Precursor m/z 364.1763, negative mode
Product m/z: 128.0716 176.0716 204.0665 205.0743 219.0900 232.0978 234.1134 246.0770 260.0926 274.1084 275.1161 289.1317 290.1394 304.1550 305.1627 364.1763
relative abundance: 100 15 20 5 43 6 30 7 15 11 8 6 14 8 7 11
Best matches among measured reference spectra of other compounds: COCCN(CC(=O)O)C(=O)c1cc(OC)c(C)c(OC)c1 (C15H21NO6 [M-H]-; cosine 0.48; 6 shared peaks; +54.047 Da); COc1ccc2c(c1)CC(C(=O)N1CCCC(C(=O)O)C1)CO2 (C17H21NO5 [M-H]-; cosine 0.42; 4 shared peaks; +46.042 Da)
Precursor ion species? [M-H]-
State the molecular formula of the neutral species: C19H27NO6
Major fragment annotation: 234.1134 C13H16NO3-, 219.0900 C12H13NO3-, 128.0716 C6H10NO2-
Suggested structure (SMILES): CCC(C(=O)N1CCCCC1C(=O)O)c1cc(OC)c(OC)c(OC)c1
MS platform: Orbitrap ID-X, MSn scans merged into one pseudo-MS2
Which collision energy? merged NCE 20/30/40/60
